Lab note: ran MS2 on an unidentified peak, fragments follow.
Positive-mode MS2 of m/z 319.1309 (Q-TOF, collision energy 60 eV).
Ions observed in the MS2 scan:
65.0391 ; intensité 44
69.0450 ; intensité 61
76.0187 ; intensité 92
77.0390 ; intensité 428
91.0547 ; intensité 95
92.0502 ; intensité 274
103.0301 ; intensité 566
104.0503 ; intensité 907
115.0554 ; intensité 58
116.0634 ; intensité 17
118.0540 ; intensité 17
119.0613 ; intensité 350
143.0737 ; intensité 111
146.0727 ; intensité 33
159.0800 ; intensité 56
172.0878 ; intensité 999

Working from [M+H]+: M = 319.1309 - 1.0073 = 318.1236 Da.
Mass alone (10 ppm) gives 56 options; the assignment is C17H14N6O, error +2.2 ppm, RDBE 14.
Here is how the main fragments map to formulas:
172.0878 C10H10N3+, loss of C7H5N3O
119.0613 C7H7N2+, loss of C10H8N4O
103.0301 C6H3N2+, loss of C11H12N4O
77.0390 C6H5+, loss of C11H10N6O; phenyl
76.0187 C5H2N+, loss of C12H13N5O
Everything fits C(#N)c1ccc(C(=O)NCCc2nc(-c3ccccc3)n[nH]2)nc1, a C17H14N6O molecule.
A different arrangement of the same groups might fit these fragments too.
